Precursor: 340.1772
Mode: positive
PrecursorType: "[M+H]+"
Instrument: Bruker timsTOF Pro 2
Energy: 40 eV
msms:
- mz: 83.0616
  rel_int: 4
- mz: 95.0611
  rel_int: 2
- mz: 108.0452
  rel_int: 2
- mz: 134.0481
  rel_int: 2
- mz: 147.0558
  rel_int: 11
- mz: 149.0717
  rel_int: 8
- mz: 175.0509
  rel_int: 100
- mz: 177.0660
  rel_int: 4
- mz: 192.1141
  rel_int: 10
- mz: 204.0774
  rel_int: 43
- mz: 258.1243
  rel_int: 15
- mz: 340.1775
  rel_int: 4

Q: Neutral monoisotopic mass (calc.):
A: 339.1695
Q: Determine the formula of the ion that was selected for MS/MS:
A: C18H22N5O2+
Q: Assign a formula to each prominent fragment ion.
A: 258.1243 C14H16N3O2+; 204.0774 C10H10N3O2+; 192.1141 C10H14N3O+; 177.0660 C9H9N2O2+; 175.0509 C9H7N2O2+; 149.0717 C8H9N2O+; 147.0558 C8H7N2O+; 83.0616 C4H7N2+
Q: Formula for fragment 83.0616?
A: C4H7N2+
Q: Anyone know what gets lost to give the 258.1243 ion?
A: C4H6N2
Q: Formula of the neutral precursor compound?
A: C18H21N5O2
Q: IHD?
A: 11
Q: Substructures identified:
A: amide; methoxy; pyridine; piperidine; imidazole; pyrazole
Q: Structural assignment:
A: COc1ccn2c(C(=O)N3CCC(n4ccc(C)n4)CC3)cnc2c1
